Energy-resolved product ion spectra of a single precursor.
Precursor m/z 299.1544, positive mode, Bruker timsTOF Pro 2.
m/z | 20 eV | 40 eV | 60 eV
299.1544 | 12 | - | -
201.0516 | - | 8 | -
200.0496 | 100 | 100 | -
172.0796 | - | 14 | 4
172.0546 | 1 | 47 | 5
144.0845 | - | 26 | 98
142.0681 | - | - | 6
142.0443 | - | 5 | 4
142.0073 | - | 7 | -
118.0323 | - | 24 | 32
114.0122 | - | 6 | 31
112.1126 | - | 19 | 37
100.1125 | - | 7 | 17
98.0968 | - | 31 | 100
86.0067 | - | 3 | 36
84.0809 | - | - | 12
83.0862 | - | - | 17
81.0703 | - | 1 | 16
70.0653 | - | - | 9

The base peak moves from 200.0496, C7H10N3O2S+, at the lowest energy to 98.0968, C6H12N+, at the highest.
adduct	[M+H]+
fragments	200.0496 C7H10N3O2S+, 172.0796 C8H14NOS+, 172.0546 C6H10N3OS+, 144.0845 C7H14NS+, 118.0323 C4H8NOS+, 114.0122 C3H4N3S+, 112.1126 C7H14N+, 100.1125 C6H14N+
formula	C13H22N4O2S
smiles	COCCn1cnnc1SCC(=O)N1CCCC(C)C1
name	2-{[4-(2-methoxyethyl)-4H-1,2,4-triazol-3-yl]sulfanyl}-1-(3-methylpiperidin-1-yl)ethan-1-one
